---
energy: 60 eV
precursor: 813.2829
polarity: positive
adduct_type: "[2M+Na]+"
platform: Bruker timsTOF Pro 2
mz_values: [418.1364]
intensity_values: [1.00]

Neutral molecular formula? C19H20F3N3O3
